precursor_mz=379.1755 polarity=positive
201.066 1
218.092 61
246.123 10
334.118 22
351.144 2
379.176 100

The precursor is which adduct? [M+H]+. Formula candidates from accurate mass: C13H23F5N4O3 (-2.1 ppm), C21H22N4O3 (-2.6 ppm), C15H27ClN4O5 (+3.2 ppm); 44 CHNOPSFCl formulas within 5 ppm. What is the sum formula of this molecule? C21H22N4O3. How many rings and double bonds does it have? 13. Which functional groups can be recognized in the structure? amide, methoxy, nitrile, benzene ring, pyridine. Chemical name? Finerenone. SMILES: CCOc1ncc(C)c2c1C(c1ccc(C#N)cc1OC)C(C(N)=O)=C(C)N2. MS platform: Orbitrap ID-X. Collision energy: 20% (normalized).
